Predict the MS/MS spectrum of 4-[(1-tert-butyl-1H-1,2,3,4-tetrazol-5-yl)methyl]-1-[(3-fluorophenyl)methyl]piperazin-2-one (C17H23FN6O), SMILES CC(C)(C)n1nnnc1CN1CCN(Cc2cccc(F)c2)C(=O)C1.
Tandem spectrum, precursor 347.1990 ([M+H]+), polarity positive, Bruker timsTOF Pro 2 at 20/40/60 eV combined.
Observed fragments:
109.046 | 71% C7H6F+,
123.061 | 10% C8H8F+,
140.094 | 10%,
150.071 | 12% C9H9FN+,
152.088 | 9% C9H11FN+,
178.092 | 7% C10H11FN2+,
193.114 | 82% C11H14FN2+,
209.108 | 7%,
221.109 | 73% C12H14FN2O+,
263.142 | 26% C12H16FN6+,
291.137 | 100% C13H16FN6O+,
347.198 | 8% C17H24FN6O+
